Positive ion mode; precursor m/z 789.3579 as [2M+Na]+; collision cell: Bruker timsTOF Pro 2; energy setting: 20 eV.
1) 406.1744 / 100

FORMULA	C21H25N3O4
FRAGMENTS	406.1744 C21H25N3NaO4+
